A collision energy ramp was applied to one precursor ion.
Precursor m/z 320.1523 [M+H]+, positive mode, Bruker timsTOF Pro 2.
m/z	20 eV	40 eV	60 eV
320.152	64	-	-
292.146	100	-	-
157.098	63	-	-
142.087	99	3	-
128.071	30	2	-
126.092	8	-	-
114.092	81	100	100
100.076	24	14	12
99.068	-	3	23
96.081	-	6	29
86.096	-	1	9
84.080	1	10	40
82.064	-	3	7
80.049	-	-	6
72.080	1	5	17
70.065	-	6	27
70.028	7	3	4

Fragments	142.087 C7H12NO2+; 128.071 C6H10NO2+; 114.092 C6H12NO+; 100.076 C5H10NO+; 96.081 C6H10N+; 84.080 C5H10N+; 72.080 C4H10N+; 70.065 C4H8N+
Formula	C15H18FN5O2
Smiles	Cc1cc(-c2nnn(CC(=O)N3CCOC(C)C3)n2)ccc1F
